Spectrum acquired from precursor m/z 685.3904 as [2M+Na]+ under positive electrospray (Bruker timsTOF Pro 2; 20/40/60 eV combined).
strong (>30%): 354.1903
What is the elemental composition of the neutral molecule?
C17H25N5O2
Assign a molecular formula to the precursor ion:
C34H50N10NaO4+
Calculate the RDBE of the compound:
8
